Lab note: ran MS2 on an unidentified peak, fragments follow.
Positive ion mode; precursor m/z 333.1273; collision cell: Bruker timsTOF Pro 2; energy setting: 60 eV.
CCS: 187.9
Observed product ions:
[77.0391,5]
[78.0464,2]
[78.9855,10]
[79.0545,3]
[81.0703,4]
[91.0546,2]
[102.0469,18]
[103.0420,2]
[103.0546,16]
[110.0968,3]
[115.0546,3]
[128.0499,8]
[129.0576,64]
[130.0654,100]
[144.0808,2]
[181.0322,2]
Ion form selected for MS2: [M+H]+. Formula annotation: C17H20N2O3S. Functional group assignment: tertiary amine, benzene ring, pyrrolidine. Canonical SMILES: CS(=O)(=O)c1ccc(-c2nc(CN3C4CCC3CC4)co2)cc1. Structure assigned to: 7-{[2-(4-methanesulfonylphenyl)-1,3-oxazol-4-yl]methyl}-7-azabicyclo[2.2.1]heptane.
